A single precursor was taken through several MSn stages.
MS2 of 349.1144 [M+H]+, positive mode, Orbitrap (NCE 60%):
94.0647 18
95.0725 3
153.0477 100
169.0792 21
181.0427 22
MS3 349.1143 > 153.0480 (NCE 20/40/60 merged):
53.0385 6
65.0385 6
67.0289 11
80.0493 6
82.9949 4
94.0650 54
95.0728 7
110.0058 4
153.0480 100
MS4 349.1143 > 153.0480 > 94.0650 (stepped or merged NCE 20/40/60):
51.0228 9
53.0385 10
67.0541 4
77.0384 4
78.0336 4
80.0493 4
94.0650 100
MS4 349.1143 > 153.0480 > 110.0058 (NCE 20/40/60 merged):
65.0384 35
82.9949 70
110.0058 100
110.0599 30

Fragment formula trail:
C16H21N4OS2+ -(C9H12N2OS)-> C7H9N2S+ -(CHNS)-> C6H8N+
C16H21N4OS2+ -(C9H12N2OS)-> C7H9N2S+ -(C2H5N)-> C5H4NS+
{"formula": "C16H20N4OS2", "smiles": "c12nc(NC(=O)CSc3nc(C)cc(C)n3)sc1CC(C)CC2"}
